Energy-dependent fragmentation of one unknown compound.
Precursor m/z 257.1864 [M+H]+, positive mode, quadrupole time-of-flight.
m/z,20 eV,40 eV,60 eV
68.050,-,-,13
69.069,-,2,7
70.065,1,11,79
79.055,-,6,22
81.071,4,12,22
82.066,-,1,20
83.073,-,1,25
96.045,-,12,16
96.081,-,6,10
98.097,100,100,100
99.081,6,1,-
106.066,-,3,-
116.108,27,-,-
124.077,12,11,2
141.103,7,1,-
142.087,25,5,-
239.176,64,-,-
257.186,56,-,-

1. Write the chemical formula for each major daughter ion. 239.176 C13H23N2O2+, 142.087 C7H12NO2+, 124.077 C7H10NO+, 116.108 C6H14NO+, 98.097 C6H12N+, 96.081 C6H10N+, 96.045 C5H6NO+, 83.073 C5H9N+
2. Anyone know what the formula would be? C13H24N2O3
3. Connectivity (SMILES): CC1(O)CCCN(C(=O)NC2CCCOCC2)C1
